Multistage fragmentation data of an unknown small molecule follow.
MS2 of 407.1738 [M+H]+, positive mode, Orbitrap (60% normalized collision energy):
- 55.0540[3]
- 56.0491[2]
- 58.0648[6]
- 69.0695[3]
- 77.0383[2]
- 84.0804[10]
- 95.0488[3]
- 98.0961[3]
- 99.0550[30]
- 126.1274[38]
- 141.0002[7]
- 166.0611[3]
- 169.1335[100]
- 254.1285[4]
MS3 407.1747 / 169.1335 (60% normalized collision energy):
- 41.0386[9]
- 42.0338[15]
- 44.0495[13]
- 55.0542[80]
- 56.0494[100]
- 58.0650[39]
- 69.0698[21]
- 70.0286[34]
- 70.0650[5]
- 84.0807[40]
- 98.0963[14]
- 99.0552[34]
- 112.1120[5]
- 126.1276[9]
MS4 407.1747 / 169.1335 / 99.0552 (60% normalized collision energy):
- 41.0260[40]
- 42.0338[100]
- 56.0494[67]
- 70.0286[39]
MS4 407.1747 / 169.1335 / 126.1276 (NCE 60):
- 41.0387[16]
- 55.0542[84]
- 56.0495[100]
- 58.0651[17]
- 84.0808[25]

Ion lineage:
C19H27N4O4S+, minus C10H10N2O3S gives C9H17N2O+, minus C5H10 gives C4H7N2O+
C19H27N4O4S+, minus C10H10N2O3S gives C9H17N2O+, minus CHNO gives C8H16N+
Q: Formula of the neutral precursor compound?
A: C19H26N4O4S
Q: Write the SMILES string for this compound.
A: O=S(=O)(CCc1noc(C(=O)NCCN2CCC(C)CC2)n1)c1ccccc1
Q: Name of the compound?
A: 3-[2-(BENZENESULFONYL)ETHYL]-N-[2-(4-METHYLPIPERIDIN-1-YL)ETHYL]-1,2,4-OXADIAZOLE-5-CARBOXAMIDE
